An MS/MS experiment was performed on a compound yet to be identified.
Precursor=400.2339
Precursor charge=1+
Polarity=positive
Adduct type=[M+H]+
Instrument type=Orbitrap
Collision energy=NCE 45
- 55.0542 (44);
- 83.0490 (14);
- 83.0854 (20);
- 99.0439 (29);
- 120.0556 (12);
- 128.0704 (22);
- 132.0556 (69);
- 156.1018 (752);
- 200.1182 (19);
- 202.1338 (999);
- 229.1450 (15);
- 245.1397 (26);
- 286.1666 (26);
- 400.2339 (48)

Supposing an [M+H]+ ion, M works out to 400.2339 - 1.0073 = 399.2266 Da.
Of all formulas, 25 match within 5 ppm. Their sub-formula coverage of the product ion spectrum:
C19H31F2N5S -0.5 ppm, 58%
C21H29N5O3 -1.0 ppm, 100%
C16H30ClN9O +1.1 ppm, 57%
C15H30N9O2P +1.5 ppm, 99%
C18H30FN5O4 -3.9 ppm, 96%
Equal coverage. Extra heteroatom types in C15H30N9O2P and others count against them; C21H29N5O3 stands (-1.0 ppm, RDBE 10).
Identify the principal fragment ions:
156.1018 C8H14NO2+, loss of C13H16N4O
132.0556 C7H6N3+, loss of C14H24N2O3
55.0542 C4H7+, loss of C17H23N5O3
The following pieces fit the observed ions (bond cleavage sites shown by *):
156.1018 *CN1CCC2(CC1)OCCO2
All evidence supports C21H29N5O3 with the connectivity CC1CCCN(c2ccc(-c3noc(CN4CCC5(CC4)OCCO5)n3)cn2)C1.
What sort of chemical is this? Organoheterocyclic compounds > Azaspirodecane derivatives
